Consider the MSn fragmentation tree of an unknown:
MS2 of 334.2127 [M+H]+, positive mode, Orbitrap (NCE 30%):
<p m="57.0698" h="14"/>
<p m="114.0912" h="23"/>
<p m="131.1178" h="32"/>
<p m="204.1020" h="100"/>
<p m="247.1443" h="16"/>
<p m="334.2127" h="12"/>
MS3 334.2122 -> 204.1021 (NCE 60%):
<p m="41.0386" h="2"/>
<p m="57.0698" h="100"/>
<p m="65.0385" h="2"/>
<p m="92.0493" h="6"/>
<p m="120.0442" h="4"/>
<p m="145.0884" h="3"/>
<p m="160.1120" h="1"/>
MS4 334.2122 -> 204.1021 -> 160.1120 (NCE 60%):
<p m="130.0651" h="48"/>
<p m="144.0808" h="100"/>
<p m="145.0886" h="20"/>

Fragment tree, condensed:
C18H28N3O3+ -(C6H14N2O)-> C12H14NO2+ -(CO2)-> C11H14N+
Formula: C18H27N3O3
Smiles: CC(C)(C)C(=O)Nc1ccccc1C(=O)NCCN1CCOCC1
Name: 2-[(2,2-dimethylpropanoyl)amino]-N-[2-(4-morpholinyl)ethyl]benzamide
